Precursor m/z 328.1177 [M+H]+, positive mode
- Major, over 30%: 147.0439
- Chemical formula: C18H17NO5
- Can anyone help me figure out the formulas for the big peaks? 147.0439 C9H7O2+
- Suggested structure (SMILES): COc1ccccc1OCC(=O)NCc1ccc(-c2ccco2)o1
- Which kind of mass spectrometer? Orbitrap ID-X
- Collision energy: NCE 20
